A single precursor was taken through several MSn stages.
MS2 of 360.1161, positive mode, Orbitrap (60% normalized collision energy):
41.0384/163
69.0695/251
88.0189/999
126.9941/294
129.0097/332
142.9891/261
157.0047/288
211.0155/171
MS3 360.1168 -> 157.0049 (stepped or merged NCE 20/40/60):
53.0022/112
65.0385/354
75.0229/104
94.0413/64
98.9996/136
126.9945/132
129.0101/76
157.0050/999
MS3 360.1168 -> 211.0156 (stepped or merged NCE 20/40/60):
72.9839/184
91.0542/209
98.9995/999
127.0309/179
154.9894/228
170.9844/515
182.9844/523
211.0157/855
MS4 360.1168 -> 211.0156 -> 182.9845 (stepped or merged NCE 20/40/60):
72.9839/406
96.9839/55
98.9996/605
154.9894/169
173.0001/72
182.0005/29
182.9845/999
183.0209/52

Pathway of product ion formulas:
C17H21ClF2NO3+ -(C10H15F2NO)-> C7H6ClO2+
C17H21ClF2NO3+ -(C7H13F2N)-> C10H8ClO3+ -(C2H4)-> C8H4ClO3+
Adduct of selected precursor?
[M+H]+
Identify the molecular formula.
C17H20ClF2NO3
Structural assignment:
O=C(c1cc(Cl)c2c(c1)OCCCO2)N(CC(F)F)CC1CCC1
Known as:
9-chloro-N-(cyclobutylmethyl)-N-(2,2-difluoroethyl)-3,4-dihydro-2H-1,5-benzodioxepine-7-carboxamide
